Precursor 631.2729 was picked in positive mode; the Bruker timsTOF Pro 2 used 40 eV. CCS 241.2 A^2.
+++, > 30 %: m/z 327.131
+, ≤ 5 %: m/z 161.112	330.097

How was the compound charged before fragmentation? [2M+Na]+
Top-ranked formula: C16H20N2O4
